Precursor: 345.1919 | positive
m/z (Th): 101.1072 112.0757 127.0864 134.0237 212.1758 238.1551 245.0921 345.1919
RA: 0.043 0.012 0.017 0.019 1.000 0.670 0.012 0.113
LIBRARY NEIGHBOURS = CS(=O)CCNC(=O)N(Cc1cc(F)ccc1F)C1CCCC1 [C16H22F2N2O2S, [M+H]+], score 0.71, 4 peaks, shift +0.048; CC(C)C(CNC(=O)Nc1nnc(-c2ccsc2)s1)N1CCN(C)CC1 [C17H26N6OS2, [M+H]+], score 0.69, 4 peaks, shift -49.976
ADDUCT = [M+H]+
CANDIDATE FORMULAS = C18H24N4O3 (-0.6 ppm), C9H26FN8O3P (-1.0 ppm), C15H28ClF3N2O (+1.2 ppm), C10H26ClFN8O2 (-1.5 ppm), C15H25FN4O4 (-4.0 ppm); 22 CHNOPSFCl formulas within 5 ppm
FORMULA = C18H24N4O3
SMILES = CN1CCN(C(=O)C2CCN(C(=O)c3cc4occc4[nH]3)CC2)CC1
INSTRUMENT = Orbitrap ID-X
COLLISION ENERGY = NCE 20%
